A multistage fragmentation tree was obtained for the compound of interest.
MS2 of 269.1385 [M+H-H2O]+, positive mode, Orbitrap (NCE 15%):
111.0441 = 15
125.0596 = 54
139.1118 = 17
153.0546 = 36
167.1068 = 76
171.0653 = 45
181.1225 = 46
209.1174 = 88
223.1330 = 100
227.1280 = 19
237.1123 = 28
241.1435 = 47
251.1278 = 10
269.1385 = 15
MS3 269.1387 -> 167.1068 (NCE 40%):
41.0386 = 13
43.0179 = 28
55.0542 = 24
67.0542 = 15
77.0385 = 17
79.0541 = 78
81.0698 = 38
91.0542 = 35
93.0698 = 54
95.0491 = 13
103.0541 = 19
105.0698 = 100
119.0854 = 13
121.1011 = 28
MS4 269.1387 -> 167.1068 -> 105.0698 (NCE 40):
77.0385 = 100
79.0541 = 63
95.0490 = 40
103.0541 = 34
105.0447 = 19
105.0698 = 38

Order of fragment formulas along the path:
C14H21O5+ -(C4H6O3)-> C10H15O2+ -(C2H6O2)-> C8H9+
Identify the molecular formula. C14H22O6. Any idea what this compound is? methyl 2-ethyl-4-[(3R,4R,5S)-5-hydroxy-4,5-dimethyl-2-oxooxolan-3-yl]-2-methyl-3-oxobutanoate. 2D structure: CC1C(CC(=O)C(C)(CC)C(=O)OC)C(=O)OC1(C)O. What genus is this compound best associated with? Curvularia.
